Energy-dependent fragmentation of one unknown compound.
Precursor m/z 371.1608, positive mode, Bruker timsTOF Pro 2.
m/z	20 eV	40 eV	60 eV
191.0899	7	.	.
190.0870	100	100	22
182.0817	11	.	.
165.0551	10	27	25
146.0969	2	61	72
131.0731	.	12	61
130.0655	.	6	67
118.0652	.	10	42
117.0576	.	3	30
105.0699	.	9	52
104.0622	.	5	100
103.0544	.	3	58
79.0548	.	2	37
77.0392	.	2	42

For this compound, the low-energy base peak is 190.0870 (C11H12NO2+) and the high-energy base peak is 104.0622 (C8H8+).
adduct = [M+H]+
formula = C20H22N2O5
name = 2,5-dimethoxy-N-{1-[4-(2-oxo-1,3-oxazolidin-3-yl)phenyl]ethyl}benzamide
smiles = COc1ccc(OC)c(C(=O)NC(C)c2ccc(N3CCOC3=O)cc2)c1
